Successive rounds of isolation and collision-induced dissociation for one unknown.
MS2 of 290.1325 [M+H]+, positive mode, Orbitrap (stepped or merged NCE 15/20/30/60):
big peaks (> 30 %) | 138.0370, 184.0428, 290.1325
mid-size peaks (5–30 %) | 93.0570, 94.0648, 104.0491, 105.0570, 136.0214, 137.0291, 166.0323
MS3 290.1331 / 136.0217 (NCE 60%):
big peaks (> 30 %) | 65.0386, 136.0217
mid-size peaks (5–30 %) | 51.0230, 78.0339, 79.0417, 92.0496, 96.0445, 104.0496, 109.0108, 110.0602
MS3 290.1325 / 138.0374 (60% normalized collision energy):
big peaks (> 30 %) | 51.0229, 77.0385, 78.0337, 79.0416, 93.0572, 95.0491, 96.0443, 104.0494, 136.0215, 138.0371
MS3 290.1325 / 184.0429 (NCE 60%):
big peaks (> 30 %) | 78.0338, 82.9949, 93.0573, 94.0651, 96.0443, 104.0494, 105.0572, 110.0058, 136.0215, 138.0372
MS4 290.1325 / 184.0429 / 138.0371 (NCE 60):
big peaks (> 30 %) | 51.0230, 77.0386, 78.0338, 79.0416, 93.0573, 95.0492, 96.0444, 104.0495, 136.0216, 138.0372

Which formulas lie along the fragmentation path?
C15H20N3OS+, minus C8H14N2O gives C7H6NS+
C15H20N3OS+, minus C8H12N2O gives C7H8NS+
1. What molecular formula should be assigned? C15H19N3OS
2. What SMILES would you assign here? CCSc1cccnc1C(=O)N1CCC(C)(C#N)CC1
